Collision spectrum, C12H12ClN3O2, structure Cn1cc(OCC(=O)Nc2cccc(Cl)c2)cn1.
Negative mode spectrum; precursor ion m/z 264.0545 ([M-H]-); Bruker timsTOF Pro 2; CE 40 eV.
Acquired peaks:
mass: 166.007, 131.038, 126.995, 126.012, 97.041, 96.031, 84.044, 82.030, 82.018
RA: 100, 88, 6, 20, 92, 4, 2, 2, 14
CCS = 161.3
